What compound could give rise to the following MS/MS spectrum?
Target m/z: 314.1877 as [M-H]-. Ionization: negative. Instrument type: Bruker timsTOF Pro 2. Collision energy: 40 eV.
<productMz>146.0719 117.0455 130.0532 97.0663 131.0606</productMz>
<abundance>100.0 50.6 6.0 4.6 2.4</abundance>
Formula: C18H25N3O2. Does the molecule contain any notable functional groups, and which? amide; alcohol; benzene ring; imidazole. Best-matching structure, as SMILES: CC(C)n1c(CNC(=O)C(C)(O)C2CCC2)nc2ccccc21.
